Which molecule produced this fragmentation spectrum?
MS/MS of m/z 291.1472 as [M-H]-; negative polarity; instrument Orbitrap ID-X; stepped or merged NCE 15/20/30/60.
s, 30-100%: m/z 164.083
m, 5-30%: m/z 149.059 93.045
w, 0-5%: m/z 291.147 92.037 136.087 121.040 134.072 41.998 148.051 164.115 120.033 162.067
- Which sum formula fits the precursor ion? C14H19N4O3-
- m/z 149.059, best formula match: C7H7N3O-
- Anyone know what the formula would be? C14H20N4O3
- Contained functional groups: amide, urea, pyridine
- Canonical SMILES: CN(C)C(=O)c1cc(NC(=O)NC2(C)CCOC2)ccn1
